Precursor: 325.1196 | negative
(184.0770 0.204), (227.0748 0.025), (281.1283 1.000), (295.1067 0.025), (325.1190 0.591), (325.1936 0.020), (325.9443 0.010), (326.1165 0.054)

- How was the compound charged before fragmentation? [M-H]-
- What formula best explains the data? C18H18N2O4
- Give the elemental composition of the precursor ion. C18H17N2O4-
- Formula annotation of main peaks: 281.1283 C17H17N2O2-; 184.0770 C12H10NO-
- 2D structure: COc1ccc(-c2cncc(C(=O)N3CCC(C(=O)O)C3)c2)cc1
- Instrument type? Bruker timsTOF Pro 2
- Which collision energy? 20 eV
- Collision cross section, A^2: 200.4
